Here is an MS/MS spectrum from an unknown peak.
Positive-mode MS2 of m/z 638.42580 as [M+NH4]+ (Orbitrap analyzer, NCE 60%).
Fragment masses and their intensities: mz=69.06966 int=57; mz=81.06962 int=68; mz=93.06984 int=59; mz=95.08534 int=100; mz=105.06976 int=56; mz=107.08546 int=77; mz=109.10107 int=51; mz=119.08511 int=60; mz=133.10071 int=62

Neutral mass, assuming [M+NH4]+: 638.42580 - 18.0338 = 620.3920 Da.
Elemental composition C35H56O9 (-0.7 ppm, RDBE 8), picked from 136 formulas within 5 ppm.
Working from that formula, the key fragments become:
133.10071 C10H13+, loss of C25H47NO9
119.08511 C9H11+, loss of C26H49NO9
107.08546 C8H11+, loss of C27H49NO9
95.08534 C7H11+, loss of C28H49NO9
93.06984 C7H9+, loss of C28H51NO9
81.06962 C6H9+, loss of C29H51NO9
69.06966 C5H9+, loss of C30H51NO9; prenyl cation
Fragment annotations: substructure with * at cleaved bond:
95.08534 *C(C)=CCCC(*)C
93.06984 *C(C)=CCCC(*)C
69.06966 *CCC=C(*)C
What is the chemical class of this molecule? Lipids and lipid-like molecules > Steroids and steroid derivatives > Steroidal glycosides
Everything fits C(C)(CCC=C(C)C(=O)O)C1CC(O)C2(C)C3CCC4C(C)(C)C(OC5OCC(O)C(O)C5O)CCC45CC35CC(O)C12C, a C35H56O9 molecule.
